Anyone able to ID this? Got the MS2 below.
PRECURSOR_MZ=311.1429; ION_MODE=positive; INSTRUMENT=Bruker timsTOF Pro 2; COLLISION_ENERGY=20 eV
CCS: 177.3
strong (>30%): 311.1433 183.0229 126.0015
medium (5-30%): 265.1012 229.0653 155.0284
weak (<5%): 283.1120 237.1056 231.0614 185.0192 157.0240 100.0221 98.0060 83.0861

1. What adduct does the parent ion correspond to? [M+H]+
2. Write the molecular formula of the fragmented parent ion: C15H23N2O3S+
3. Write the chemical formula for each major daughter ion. 265.1012 C13H17N2O2S+, 237.1056 C12H17N2OS+, 229.0653 C9H13N2O3S+, 155.0284 C6H7N2OS+, 126.0015 C5H4NOS+
4. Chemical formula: C15H22N2O3S
5. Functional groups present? ester; amide; thiazole
6. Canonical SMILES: CCOC(=O)CN(C(=O)c1cnc(C)s1)C1CCCCC1
